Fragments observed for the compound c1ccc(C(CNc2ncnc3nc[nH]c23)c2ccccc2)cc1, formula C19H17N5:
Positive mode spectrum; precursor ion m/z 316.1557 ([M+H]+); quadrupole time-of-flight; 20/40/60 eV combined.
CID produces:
77.039 12 C6H5+
103.055 42 C8H7+
120.043 12 C5H4N4+
136.062 33 C5H6N5+
165.071 42 C13H9+
166.078 43 C13H10+
181.102 32 C14H13+
316.157 100 C19H18N5+
